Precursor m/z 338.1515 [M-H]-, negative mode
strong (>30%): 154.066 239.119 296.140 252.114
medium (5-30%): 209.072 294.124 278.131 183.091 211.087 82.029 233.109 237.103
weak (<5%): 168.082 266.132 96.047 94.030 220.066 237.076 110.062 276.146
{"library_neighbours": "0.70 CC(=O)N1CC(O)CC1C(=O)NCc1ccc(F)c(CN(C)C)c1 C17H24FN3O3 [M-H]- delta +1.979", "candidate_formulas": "C14H24F3N3OS (-1.3 ppm), C19H21N3O3 (+1.4 ppm), C17H23F2N3S (+2.1 ppm), C13H22N7O2P (+4.5 ppm), C11H26ClN7OS (-6.0 ppm); 46 CHNOPSFCl formulas within 10 ppm", "formula": "C19H21N3O3", "fragments": "296.140 C17H18N3O2-, 294.124 C17H16N3O2-, 278.131 C17H16N3O-, 252.114 C15H14N3O-, 239.119 C15H15N2O-, 209.072 C13H9N2O-, 183.091 C12H11N2-, 154.066 C11H8N-", "neutral_losses": "C2H2O (ketene) to 296.140", "smiles": "CC(=O)N1CC(O)CC1C(=O)NCc1ccnc(-c2ccccc2)c1", "name": "(2R,4S)-1-acetyl-4-hydroxy-N-[(2-phenylpyridin-4-yl)methyl]pyrrolidine-2-carboxamide", "instrument": "Bruker timsTOF Pro 2", "collision_energy": "40 eV", "ccs": "195.2"}
